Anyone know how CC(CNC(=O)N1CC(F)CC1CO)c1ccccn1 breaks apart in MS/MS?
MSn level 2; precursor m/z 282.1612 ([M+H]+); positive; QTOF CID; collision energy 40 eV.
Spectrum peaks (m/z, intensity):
| m/z | rel. int. |
|---|---|
| 92.0501 | 10 |
| 102.0721 | 4 |
| 107.0736 | 3 |
| 120.0814 | 100 |
| 163.0873 | 49 |
